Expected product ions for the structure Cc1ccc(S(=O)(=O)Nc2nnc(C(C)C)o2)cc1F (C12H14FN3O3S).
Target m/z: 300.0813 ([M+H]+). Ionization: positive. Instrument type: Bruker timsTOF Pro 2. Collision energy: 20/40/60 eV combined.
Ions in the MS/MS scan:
(83.0297,24)
(89.0389,2)
(109.0455,100)
(137.0521,8)
(173.0072,42)
(300.0818,58)
CCS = 166.7
